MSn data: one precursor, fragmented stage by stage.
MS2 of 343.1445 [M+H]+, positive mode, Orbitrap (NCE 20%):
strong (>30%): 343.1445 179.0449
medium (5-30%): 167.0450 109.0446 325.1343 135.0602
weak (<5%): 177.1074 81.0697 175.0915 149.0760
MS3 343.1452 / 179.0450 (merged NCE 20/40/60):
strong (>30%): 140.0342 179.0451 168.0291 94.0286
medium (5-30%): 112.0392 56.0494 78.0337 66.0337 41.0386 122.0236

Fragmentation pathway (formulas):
C19H20FN2O3+, minus C11H13F gives C8H7N2O3+
FORMULA	C19H19FN2O3
SMILES	O=C(O)c1cccc(C(=O)N2CCCCC2Cc2ccc(F)cc2)n1
